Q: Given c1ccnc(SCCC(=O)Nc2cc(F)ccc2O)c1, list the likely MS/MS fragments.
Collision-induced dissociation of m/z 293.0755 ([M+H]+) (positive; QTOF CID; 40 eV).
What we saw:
**over 30%** 112.0218 [C5H6NS+]
**5 to 30%** 78.0338 [C5H4N+] / 126.0354 [C6H5FNO+] / 114.0174 / 154.0302 [C7H5FNO2+]
**up to 5%** 98.0404 [C5H5FN+] / 164.0504 [C9H7FNO+]
Collision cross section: 165.6
